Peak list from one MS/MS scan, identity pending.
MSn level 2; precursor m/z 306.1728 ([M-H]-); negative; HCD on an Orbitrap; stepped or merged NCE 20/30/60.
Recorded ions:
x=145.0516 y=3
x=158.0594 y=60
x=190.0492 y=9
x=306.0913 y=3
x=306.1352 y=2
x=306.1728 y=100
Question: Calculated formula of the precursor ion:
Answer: C18H20N5-
Question: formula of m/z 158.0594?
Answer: C8H6N4-
Question: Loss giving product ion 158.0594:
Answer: C10H14N
Question: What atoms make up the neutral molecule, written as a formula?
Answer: C18H21N5
Question: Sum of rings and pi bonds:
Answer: 11
Question: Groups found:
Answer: tertiary amine, benzene ring, pyridine, pyrimidine
Question: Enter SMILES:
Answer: Cc1ccc(C(CNc2ncnc3ncccc23)N(C)C)cc1
